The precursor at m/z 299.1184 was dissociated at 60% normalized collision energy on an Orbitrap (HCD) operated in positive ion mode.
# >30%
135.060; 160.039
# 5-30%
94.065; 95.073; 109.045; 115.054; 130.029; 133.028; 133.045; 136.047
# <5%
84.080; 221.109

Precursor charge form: [M+H]+. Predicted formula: C17H15FN2O2. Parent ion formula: C17H16FN2O2+. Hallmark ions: 109.045 = fluorobenzyl. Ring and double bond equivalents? 11. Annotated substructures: imide, primary amine, benzene ring, aryl fluoride. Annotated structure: NC(Cc1cccc(F)c1)CN1C(=O)c2ccccc2C1=O.
